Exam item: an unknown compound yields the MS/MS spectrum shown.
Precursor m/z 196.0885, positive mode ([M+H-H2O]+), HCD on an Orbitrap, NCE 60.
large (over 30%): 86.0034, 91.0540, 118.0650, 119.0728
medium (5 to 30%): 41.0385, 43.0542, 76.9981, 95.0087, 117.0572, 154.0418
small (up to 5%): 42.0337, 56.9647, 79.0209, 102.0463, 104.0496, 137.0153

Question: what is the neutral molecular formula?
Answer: C11H16ClNO
Question: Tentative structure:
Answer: CC(C)NCC(O)c1ccccc1Cl
Question: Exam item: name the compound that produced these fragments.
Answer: Clorprenaline
